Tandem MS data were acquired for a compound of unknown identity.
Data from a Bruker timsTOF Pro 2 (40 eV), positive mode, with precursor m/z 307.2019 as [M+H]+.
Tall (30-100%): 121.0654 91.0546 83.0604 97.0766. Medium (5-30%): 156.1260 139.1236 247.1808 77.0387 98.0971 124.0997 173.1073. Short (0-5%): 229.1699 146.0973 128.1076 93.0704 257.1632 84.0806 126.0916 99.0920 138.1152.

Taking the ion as [M+H]+, the neutral mass is 307.2019 - 1.0073 = 306.1946 Da.
Candidate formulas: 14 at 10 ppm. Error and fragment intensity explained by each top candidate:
C17H26N2O3 +0.9 ppm, 99%
C11H27N6O2P +4.3 ppm, 54%
C10H23FN8O2 +6.0 ppm, 55%
C15H23FN6 -7.2 ppm, 66%
C13H22N8O +9.7 ppm, 98%
The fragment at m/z 229.1699 argues against C13H22N8O, since only C17H26N2O3 gives a fit, namely C15H21N2+.
Given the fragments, C17H26N2O3 is the most plausible formula (+0.9 ppm; RDBE 6).
Proposed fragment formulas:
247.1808 C15H23N2O+, loss of C2H4O2
156.1260 C8H16N2O+, loss of C9H11O2
139.1236 C8H15N2+, loss of C9H12O3
121.0654 C8H9O+, loss of C9H18N2O2
97.0766 C5H9N2+, loss of C12H18O3
91.0546 C7H7+, loss of C10H20N2O3; benzyl/tropylium
83.0604 C4H7N2+, loss of C13H20O3
Cleaved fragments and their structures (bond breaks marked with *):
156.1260 *N1CCN(CC(C)(C)O)CC1
139.1236 *N1CCN(CC(*)(C)C)CC1
121.0654 *C(OC)c1ccccc1
97.0766 *CN1CCN(*)CC1
With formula C17H26N2O3, the structure that explains the spectrum is N1(CC(C)(C)O)CCN(C(=O)C(OC)c2ccccc2)CC1.
